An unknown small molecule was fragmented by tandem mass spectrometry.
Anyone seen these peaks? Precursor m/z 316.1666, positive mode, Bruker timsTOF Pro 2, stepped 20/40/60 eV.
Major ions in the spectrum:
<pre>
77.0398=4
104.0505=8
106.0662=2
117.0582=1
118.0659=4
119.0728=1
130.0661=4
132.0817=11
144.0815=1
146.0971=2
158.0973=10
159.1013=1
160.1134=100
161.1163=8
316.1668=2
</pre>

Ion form [M+H]+; neutral M computed as 316.1666 - 1.0073 = 315.1593.
Mass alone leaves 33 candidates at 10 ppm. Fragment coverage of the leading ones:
C17H21N3O3 +3.3 ppm, 99%
C11H22N7O2P +6.5 ppm, 99%
C10H18FN9O2 +8.2 ppm, 99%
C12H19F2N7O -8.2 ppm, 99%
Result: C17H21N3O3 (+3.3 ppm, RDBE 9). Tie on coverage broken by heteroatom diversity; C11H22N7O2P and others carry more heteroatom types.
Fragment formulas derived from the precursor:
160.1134 C11H14N+, loss of C6H8N2O3
158.0973 C11H12N+, loss of C6H10N2O3
132.0817 C9H10N+, loss of C8H12N2O3
130.0661 C9H8N+, loss of C8H14N2O3
118.0659 C8H8N+, loss of C9H14N2O3
104.0505 C7H6N+, loss of C10H16N2O3
77.0398 C6H5+, loss of C11H17N3O3; phenyl
Candidate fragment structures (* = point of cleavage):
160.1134 *C1CCCN(c2ccccc2)C1
158.0973 *C1CCCN(c2ccccc2)C1
77.0398 *c1ccccc1
With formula C17H21N3O3, the structure that explains the spectrum is CN(Cc1nc(C(=O)O)co1)C1CCCN(c2ccccc2)C1.
